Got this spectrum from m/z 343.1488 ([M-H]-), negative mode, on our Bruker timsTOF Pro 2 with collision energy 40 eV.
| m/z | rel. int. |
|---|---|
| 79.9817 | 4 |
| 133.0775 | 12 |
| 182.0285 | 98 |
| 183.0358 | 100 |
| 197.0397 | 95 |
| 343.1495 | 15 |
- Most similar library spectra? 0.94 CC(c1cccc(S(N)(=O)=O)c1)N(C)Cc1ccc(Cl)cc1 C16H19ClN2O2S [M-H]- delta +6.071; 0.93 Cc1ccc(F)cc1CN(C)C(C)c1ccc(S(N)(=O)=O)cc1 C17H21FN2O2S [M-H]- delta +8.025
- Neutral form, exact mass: 344.1558
- Formula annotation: C19H24N2O2S
- Assign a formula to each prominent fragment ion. 183.0358 C8H9NO2S-; 182.0285 C8H8NO2S-; 79.9817 H2NO2S-
- Double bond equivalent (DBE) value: 9
- Anyone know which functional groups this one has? tertiary amine; sulfonamide; benzene ring
- Proposed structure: S(N)(=O)(=O)c1cccc(C(C)N(C)Cc2ccccc2C2CC2)c1
